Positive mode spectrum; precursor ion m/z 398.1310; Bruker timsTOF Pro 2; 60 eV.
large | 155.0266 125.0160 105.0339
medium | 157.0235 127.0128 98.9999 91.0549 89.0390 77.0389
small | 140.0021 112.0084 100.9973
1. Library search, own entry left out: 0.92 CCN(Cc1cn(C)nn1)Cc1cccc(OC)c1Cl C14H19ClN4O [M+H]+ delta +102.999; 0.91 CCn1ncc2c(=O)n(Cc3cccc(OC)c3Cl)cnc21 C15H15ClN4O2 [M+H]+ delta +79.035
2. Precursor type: [M+H]+
3. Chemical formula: C18H24ClN3O3S
4. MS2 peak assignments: 155.0266 C6H7N2OS+; 125.0160 C7H6Cl+; 105.0339 C7H5O+; 98.9999 C5H4Cl+; 91.0549 C7H7+; 89.0390 C7H5+; 77.0389 C6H5+
5. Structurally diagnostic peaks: 125.0160 = chlorobenzyl; 91.0549 = benzyl/tropylium; 77.0389 = phenyl
6. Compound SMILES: CCN(C1CC1)S(=O)(=O)c1c(C)nn(Cc2cccc(OC)c2Cl)c1C
